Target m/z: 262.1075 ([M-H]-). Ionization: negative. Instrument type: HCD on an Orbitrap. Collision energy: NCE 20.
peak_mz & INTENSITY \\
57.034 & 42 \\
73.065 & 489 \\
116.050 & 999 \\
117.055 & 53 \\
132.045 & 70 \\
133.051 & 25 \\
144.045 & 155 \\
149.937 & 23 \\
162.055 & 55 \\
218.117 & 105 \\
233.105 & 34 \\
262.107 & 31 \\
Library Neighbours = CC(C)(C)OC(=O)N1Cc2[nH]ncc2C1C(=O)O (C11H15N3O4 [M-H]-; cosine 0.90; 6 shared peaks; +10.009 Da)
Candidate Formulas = C15H18FNS (+1.4 ppm), C7H14FN7O3 (+2.1 ppm), C14H17NO4 (-3.7 ppm); 8 CHNOPSFCl formulas within 5 ppm
Formula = C14H17NO4
Fragments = 218.117 C13H16NO2-, 144.045 C9H6NO-, 132.045 C8H6NO-, 116.050 C8H6N-, 73.065 C4H9O-
Neutral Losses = CO2 (carbon dioxide) to 218.117
Smiles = CC(C)(C)OC(=O)N1Cc2ccccc2C1C(=O)O
